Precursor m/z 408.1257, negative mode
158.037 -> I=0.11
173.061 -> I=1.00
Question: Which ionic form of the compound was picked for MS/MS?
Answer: [M-H]-
Question: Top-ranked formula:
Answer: C23H20FNO5
Question: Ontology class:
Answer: Benzenoids > Naphthalenes
Question: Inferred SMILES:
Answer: COc1ccc2cc(OCC3(C(=O)O)CN(C(=O)c4ccc(F)cc4)C3)ccc2c1
Question: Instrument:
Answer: Orbitrap ID-X
Question: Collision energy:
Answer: NCE 20%
